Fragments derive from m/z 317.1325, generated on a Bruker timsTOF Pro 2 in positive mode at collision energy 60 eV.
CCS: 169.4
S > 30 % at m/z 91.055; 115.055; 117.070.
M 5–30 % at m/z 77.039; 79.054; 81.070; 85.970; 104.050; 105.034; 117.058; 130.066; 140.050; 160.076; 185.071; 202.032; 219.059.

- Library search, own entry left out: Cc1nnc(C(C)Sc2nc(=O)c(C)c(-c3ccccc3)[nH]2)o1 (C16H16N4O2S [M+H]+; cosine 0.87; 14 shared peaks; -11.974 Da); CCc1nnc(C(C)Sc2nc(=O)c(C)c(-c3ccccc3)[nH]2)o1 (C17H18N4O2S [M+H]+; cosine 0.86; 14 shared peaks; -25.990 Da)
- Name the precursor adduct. [M+H]+
- What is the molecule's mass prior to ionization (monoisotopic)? 316.1245
- Deduce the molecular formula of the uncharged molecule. C17H20N2O2S
- Main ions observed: 219.059 C11H11N2OS+, 79.054 C6H7+, 77.039 C6H5+
- What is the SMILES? Cc1c(-c2ccccc2)[nH]c(SCC2CCCCO2)nc1=O
